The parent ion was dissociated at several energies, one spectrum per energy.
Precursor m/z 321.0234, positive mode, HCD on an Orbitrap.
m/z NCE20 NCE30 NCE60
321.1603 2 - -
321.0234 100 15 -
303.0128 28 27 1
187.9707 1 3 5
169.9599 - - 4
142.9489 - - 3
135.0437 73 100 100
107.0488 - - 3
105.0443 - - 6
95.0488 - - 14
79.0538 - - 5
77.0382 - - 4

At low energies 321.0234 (C14H14BrN2O2+) dominates the spectrum; 135.0437 (C8H7O2+) does so at high energies.
Q: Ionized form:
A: [M+H]+
Q: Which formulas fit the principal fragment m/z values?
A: 303.0128 C14H12BrN2O+; 135.0437 C8H7O2+; 95.0488 C6H7O+
Q: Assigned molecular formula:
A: C14H13BrN2O2
Q: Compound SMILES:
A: COc1ccccc1C(=O)Nc1ccc(Br)c(C)n1
